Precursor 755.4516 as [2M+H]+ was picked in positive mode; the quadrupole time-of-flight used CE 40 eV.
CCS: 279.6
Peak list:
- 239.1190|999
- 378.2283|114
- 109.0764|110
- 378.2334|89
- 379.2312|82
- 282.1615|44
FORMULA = C22H27N5O
FRAGMENTS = 378.2283 C22H28N5O+, 282.1615 C17H20N3O+, 239.1190 C15H15N2O+, 109.0764 C6H9N2+
SMILES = Cc1c(CN(C)C(=O)c2cnn(C3CCCC3)c2-c2ccccc2)cnn1C
